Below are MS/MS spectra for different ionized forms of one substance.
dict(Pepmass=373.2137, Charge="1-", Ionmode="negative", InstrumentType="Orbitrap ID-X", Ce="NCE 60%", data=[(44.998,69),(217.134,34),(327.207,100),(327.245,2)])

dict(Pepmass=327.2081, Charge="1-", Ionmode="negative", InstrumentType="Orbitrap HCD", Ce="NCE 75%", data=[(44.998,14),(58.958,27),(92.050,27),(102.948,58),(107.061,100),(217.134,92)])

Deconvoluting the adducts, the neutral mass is 328.2155 from 373.2137 as [M+HCOO]-; 328.2154 from 327.2081 as [M-H]-.
1. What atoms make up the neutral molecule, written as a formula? C20H28N2O2
2. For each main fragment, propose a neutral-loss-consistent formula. from the [M+HCOO]- precursor, 327.207 C20H27N2O2-; 217.134 C13H17N2O-
3. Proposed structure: O=C(Nc1ccc(C(=O)N2CCCCCC2)cc1)C1CCCCC1
